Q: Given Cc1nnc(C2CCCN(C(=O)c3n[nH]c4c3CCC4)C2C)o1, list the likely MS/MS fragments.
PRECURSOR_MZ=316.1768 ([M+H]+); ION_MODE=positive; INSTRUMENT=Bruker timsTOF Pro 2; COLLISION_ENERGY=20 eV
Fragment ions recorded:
182.129|100
316.177|77
165.103|16
135.056|15
139.087|6
